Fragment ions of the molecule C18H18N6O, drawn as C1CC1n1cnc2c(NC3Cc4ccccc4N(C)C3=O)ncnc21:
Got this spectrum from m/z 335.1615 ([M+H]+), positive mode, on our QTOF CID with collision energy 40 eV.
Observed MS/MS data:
132.081 999 C9H10N+
176.094 468 C8H10N5+
160.076 174 C10H10NO+
117.058 131 C8H7N+
120.081 122 C8H10N+
216.089 95 C10H10N5O+
136.062 77 C5H6N5+
335.163 63 C18H19N6O+
228.089 43 C11H10N5O+
91.055 43 C7H7+
159.067 30 C8H7N4+
